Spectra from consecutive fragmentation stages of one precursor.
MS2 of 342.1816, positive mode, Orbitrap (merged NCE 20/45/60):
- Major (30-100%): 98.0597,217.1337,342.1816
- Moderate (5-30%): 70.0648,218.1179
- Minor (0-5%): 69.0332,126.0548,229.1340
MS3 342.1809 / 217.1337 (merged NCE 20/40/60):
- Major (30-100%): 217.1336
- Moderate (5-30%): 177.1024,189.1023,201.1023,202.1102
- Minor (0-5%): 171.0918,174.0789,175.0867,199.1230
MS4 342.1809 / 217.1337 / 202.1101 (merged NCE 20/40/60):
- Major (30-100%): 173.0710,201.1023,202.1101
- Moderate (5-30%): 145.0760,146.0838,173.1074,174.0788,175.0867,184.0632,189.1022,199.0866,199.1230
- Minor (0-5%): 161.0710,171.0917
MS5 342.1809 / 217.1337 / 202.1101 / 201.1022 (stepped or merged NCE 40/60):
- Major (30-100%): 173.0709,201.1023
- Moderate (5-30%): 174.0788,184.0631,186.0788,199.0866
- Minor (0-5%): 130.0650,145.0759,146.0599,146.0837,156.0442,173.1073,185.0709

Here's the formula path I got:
C19H24N3O3+, minus C6H7NO2 gives C13H17N2O+, minus CH3 gives C12H14N2O+, minus H gives C12H13N2O+
Adduct: [M+H]+
Formula: C19H23N3O3
Class: Organic acids and derivatives > Carboxylic acids and derivatives > Amino acids, peptides, and analogues
Smiles: Cc1oc2nc3c(c(NC(=O)CN4CCCC4=O)c2c1C)CCCC3
Name: Coluracetam
